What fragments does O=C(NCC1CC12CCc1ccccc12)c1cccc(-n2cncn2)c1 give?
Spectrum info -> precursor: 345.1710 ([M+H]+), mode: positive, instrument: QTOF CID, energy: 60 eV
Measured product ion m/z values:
145.0641(999) (C10H9O+);
129.0701(368) (C10H9+);
144.0562(274) (C8H6N3+);
128.0626(273) (C10H8+);
115.0546(265) (C9H7+);
90.0338(223) (C6H4N+);
117.0449(203);
189.0777(149) (C9H9N4O+);
119.0607(145);
91.0542(110) (C7H7+);
172.0511(109) (C9H6N3O+);
127.0551(98) (C10H7+);
141.0698(93) (C11H9+);
142.0781(92) (C11H10+);
92.0499(91) (C6H6N+);
171.0674(64) (C9H7N4+);
70.0402(38) (C2H4N3+);
89.0386(37) (C7H5+);
76.0299(35) (C6H4+);
201.0776(34) (C10H9N4O+)
